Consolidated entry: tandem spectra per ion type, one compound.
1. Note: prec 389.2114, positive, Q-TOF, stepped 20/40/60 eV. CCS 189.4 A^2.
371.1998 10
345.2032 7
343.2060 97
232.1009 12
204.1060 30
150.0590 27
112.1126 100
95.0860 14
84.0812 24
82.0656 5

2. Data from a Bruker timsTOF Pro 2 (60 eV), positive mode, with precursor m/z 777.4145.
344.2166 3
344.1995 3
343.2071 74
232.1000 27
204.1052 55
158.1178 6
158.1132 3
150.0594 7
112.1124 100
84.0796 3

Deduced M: 388.2041 from 389.2114 as [M+H]+; 388.2036 from 777.4145 as [2M+H]+.
{"formula": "C18H32N2O5S", "fragments": "from the [M+H]+ precursor, 343.2060 C17H31N2O3S+, 204.1060 C9H18NO2S+, 150.0590 C5H12NO2S+, 112.1126 C7H14N+, 84.0812 C5H10N+", "smiles": "CCCCS(=O)(=O)N1CCC(C(=O)NC2(C(=O)O)CCC(C)CC2)CC1", "name": "1-[1-(butane-1-sulfonyl)piperidine-4-amido]-4-methylcyclohexane-1-carboxylic acid"}
